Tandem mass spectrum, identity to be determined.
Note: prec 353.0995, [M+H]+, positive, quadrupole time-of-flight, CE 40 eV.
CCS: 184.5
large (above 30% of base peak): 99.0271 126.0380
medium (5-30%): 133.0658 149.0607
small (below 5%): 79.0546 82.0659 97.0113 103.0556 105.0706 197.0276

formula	C16H20N2O3S2
smiles	c12ccc(S(=O)(=O)N(C)Cc3ncc(CC)s3)cc1CC(C)O2
